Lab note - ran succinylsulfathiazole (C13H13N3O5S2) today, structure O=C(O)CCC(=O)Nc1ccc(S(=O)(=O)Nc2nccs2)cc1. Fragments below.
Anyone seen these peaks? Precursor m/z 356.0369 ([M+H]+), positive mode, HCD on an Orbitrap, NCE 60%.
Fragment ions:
strong (>30%): 65.0384 92.0493 100.0087 108.0442 110.0598 146.0600
medium (5-30%): 55.0177 73.0282 93.0333 94.0649 101.0165 101.0233 104.0492 118.0649 132.0443 136.0755 156.0114 164.0707 174.0553 192.0657
